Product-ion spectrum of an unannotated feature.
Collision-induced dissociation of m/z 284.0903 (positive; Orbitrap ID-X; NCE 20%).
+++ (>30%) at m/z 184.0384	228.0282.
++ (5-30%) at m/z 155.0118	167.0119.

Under [M+H]+, neutral M equals 284.0903 - 1.0073 = 283.0830 Da.
We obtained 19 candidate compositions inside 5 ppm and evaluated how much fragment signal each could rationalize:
C9H10FN7O3 +0.4 ppm, 100%
C11H13F4NO3 -0.5 ppm, 100%
C11H14ClN5O2 -2.0 ppm, 100%
Both C11H14ClN5O2 and C9H10FN7O3 account for the product ions equally. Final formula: C11H14ClN5O2 (-2.0 ppm, RDBE 7).
Assign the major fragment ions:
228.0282 C7H7ClN5O2+, loss of butene (C4H8)
184.0384 C6H7ClN5+, loss of a Boc group, as isobutene + CO2 (C5H8O2)
167.0119 C6H4ClN4+, loss of C5H11NO2
155.0118 C5H4ClN4+, loss of C6H11NO2
Structural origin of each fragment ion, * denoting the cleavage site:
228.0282 *OC(=O)NCc1nnc2ccc(Cl)nn12
184.0384 *NCc1nnc2ccc(Cl)nn12
167.0119 *Cc1nnc2ccc(Cl)nn12
155.0118 *c1nnc2ccc(Cl)nn12
Everything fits CC(C)(C)OC(=O)NCc1nnc2ccc(Cl)nn12, a C11H14ClN5O2 molecule.
